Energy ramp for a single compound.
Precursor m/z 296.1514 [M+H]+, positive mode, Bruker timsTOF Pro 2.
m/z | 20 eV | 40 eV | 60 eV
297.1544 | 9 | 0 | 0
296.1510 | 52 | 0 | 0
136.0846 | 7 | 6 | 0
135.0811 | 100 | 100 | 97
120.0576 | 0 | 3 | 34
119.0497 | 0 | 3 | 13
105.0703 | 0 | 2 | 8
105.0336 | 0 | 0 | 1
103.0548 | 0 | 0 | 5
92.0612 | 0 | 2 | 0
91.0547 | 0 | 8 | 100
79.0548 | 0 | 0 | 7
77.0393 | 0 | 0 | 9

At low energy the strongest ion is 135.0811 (C9H11O+), but at high energy 91.0547 (C7H7+) outgrows it.
Interpreted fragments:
135.0811 C9H11O+; 119.0497 C8H7O+; 91.0547 C7H7+
Molecular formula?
C16H17N5O
Top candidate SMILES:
COc1ccc(CNc2ncnc3nc(N)ccc23)cc1C
